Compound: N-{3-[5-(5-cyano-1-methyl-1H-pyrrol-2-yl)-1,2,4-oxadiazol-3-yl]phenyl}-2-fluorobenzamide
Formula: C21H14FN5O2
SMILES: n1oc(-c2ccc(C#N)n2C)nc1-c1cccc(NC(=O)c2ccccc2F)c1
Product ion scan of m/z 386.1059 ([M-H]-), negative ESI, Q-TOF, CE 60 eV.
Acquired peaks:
(75.023 47) / (89.013 25) / (105.046 46) / (115.030 6) / (116.024 18) / (134.074 4) / (158.036 44) / (173.046 100) / (182.048 13) / (197.022 7) / (261.046 16)
